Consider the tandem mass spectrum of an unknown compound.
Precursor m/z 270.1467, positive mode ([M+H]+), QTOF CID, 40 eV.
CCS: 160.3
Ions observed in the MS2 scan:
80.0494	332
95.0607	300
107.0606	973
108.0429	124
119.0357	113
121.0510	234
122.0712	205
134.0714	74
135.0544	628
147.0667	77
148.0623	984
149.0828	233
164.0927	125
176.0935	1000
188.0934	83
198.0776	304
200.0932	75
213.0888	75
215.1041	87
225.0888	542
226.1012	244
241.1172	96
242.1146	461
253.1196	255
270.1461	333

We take [M+H]+, so the intact neutral weighs 270.1467 - 1.0073 = 269.1394 Da.
Exam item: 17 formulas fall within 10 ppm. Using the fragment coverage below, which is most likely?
C13H15N7 +2.0 ppm, 96%
C10H16FN7O -2.3 ppm, 87%
C12H20ClN5 -4.8 ppm, 54%
C12H19N3O4 +6.9 ppm, 90%
Best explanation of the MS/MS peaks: C13H15N7 (+2.0 ppm, RDBE 10).
Reading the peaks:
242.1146 C11H12N7+, loss of ethylene (C2H4)
225.0888 C11H9N6+, loss of C2H7N
176.0935 C8H10N5+, loss of C5H6N2
148.0623 C6H6N5+, loss of C7H10N2
135.0544 C5H5N5+, loss of C8H11N2
107.0606 C6H7N2+, loss of C7H9N5
95.0607 C5H7N2+, loss of C8H9N5
Final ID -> CCn1cnc2c(NCc3ncc(C)cn3)ncnc21 | C13H15N7
